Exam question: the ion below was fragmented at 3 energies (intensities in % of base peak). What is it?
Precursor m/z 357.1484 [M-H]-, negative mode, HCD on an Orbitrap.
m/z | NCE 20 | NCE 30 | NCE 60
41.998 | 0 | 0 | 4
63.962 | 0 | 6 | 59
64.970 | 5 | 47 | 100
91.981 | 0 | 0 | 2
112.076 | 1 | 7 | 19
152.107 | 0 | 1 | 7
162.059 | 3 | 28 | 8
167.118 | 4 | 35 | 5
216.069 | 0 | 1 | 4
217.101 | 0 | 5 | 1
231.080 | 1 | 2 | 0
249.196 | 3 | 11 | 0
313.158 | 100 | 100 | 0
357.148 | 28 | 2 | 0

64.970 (HO2S-) becomes the base peak at high energy, while 313.158 (C15H25N2O3S-) holds that role at low energy.
1. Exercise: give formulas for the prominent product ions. 313.158 C15H25N2O3S-; 162.059 C6H12NO2S-; 112.076 C6H10NO-; 64.970 HO2S-; 63.962 O2S-
2. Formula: C16H26N2O5S
3. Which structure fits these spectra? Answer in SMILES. CCC1C(C(=O)O)CCN1S(=O)(=O)C1CN(C(=O)C2CCCC2)C1
